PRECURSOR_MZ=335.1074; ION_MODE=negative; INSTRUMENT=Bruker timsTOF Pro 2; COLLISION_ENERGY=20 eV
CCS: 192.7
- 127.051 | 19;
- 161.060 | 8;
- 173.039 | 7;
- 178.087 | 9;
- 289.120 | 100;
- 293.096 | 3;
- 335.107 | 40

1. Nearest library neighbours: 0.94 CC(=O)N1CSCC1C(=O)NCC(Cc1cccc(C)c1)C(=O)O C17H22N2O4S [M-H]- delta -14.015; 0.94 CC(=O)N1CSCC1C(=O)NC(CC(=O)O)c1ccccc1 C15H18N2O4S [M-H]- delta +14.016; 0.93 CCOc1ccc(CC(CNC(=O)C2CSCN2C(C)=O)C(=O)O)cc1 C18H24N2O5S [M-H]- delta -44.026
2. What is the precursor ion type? [M-H]-
3. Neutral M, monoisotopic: 336.1144
4. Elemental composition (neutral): C16H20N2O4S
5. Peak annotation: 289.120 C15H17N2O4-; 178.087 C10H12NO2-; 173.039 C6H9N2O2S-; 161.060 C10H9O2-; 127.051 C5H7N2O2-
6. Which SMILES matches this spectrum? CC(=O)N1CSCC1C(=O)NCC(Cc1ccccc1)C(=O)O
